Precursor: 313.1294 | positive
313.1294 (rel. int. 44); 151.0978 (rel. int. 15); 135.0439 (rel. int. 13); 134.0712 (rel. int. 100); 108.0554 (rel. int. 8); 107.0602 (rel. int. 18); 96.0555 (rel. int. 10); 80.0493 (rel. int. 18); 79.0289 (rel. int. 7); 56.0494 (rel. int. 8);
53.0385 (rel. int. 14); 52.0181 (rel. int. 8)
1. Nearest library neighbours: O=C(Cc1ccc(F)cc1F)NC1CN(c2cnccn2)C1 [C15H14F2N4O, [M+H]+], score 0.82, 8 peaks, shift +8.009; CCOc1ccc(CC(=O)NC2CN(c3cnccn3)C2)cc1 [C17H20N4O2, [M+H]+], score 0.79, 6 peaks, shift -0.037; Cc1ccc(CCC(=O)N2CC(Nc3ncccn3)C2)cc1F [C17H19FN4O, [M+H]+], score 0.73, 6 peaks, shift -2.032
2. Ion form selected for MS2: [M+H]+
3. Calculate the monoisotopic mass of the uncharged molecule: 312.1222
4. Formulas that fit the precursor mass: C16H16N4O3 (-0.4 ppm), C15H24Cl2F2 (-0.6 ppm), C15H20O7 (+3.9 ppm); 22 CHNOPSFCl formulas within 5 ppm
5. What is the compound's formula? C16H16N4O3
6. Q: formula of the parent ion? C16H17N4O3+
7. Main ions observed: 151.0978 C7H11N4+, 135.0439 C8H7O2+, 134.0712 C7H8N3+, 108.0554 C5H6N3+, 107.0602 C6H7N2+, 96.0555 C4H6N3+, 80.0493 C5H6N+, 56.0494 C3H6N+
8. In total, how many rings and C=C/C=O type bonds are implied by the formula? 11
9. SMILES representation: O=C(Cc1ccc2c(c1)OCO2)N1CC(Nc2ccncn2)C1
10. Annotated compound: 2-(2H-1,3-benzodioxol-5-yl)-1-{3-[(pyrimidin-4-yl)amino]azetidin-1-yl}ethan-1-one
11. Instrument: Orbitrap ID-X, MSn scans merged into one pseudo-MS2
12. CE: NCE 20/30/40/60 merged
